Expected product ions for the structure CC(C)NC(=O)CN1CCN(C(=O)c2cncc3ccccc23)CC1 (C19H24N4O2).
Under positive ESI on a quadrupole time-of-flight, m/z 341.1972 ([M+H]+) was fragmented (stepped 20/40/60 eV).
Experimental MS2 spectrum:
>30%: m/z 128.0500 [C9H6N+] / 156.0449 [C10H6NO+] / 254.1294 [C15H16N3O+] / 341.1981 [C19H25N4O2+]
5-30%: m/z 99.0919 [C5H11N2+]
<5%: m/z 101.0389 / 199.0870 [C12H11N2O+]
CCS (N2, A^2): 185.2
